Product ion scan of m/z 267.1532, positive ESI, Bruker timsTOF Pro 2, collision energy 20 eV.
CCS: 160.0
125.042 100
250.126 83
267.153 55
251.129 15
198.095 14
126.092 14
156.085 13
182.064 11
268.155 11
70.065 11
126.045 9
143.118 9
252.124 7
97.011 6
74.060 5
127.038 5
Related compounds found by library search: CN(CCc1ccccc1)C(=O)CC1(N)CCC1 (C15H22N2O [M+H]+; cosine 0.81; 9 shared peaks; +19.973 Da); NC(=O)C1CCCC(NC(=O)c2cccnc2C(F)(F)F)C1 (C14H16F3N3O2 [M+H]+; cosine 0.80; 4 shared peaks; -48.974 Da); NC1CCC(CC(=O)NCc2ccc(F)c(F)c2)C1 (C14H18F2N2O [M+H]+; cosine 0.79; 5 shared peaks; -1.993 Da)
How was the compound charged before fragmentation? [M+H]+
Neutral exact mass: 266.1453
Formula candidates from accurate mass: C14H22N2OS (+2.4 ppm), C13H24ClFO2 (+3.9 ppm), C13H27ClOS (-4.5 ppm), C10H22N2O6 (-7.0 ppm); 14 CHNOPSFCl formulas within 10 ppm
Neutral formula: C14H22N2OS
Composition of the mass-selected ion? C14H23N2OS+
Functional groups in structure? amide; primary amine; thiophene
Structure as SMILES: CC(Cc1cccs1)N(C)C(=O)CC1(N)CCC1
